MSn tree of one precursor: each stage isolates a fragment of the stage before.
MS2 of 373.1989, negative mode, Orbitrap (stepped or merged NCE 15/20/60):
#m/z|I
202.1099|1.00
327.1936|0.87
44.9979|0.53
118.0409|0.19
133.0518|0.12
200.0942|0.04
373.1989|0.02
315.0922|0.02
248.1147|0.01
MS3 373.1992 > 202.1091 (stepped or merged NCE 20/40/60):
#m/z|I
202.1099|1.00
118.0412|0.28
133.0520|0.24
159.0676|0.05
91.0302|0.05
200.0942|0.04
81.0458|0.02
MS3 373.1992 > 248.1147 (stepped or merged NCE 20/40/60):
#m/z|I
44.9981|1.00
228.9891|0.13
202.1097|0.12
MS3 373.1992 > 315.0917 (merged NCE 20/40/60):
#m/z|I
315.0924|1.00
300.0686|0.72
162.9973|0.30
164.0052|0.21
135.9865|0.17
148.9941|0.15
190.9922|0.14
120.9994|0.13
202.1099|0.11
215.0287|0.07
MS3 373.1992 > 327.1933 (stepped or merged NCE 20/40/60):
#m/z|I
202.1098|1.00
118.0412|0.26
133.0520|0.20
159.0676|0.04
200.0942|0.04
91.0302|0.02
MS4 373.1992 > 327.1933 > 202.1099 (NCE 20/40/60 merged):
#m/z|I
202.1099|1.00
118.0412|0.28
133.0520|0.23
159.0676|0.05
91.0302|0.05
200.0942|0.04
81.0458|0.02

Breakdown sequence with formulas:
C18H25N6O3- -(C8H13NO3)-> C10H12N5-
C18H25N6O3- -(CH2O2)-> C17H23N6O- -(C7H11NO)-> C10H12N5-
Precursor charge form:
[M+HCOO]-
Deduce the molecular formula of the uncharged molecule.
C17H24N6O
Structure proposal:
C1(NC(=O)N2CCC(Nc3ccc4nccn4n3)C2)CCCC1C
